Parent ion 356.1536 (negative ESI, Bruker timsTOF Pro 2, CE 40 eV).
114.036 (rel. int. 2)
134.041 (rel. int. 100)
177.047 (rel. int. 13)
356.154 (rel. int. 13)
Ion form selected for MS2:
[M-H]-
Empirical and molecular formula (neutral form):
C18H20FN5O2
SMILES:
Cn1cnnc1C1CC(O)C(CNC(=O)c2cc3cc(F)ccc3[nH]2)C1
